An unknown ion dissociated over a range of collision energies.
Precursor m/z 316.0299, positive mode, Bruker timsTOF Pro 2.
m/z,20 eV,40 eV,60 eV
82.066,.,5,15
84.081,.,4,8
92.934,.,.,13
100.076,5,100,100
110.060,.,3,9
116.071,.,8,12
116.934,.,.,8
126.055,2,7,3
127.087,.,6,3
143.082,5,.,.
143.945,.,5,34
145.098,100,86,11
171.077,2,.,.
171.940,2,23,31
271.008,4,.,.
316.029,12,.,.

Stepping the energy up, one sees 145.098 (C6H13N2O2+) lose its lead to 100.076 (C5H10NO+).
Q: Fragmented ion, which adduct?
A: [M+H]+
Q: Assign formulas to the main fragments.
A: 171.940 C5H3BrNO+, 145.098 C6H13N2O2+, 143.945 C4H3BrN+, 116.071 C5H10NO2+, 100.076 C5H10NO+, 82.066 C5H8N+
Q: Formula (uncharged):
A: C11H14BrN3O3
Q: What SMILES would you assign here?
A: NC(=O)C1(O)CCCN(C(=O)c2cc(Br)c[nH]2)C1
